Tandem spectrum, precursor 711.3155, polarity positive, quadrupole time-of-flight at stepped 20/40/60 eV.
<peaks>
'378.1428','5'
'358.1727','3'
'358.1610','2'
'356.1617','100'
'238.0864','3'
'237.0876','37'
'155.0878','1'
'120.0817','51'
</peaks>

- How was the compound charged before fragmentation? [2M+H]+
- Which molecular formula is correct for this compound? C19H21N3O4
- Propose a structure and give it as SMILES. Cc1ccc(N2CC(C(=O)N3CC(c4cc(CO)on4)C3)CC2=O)cc1
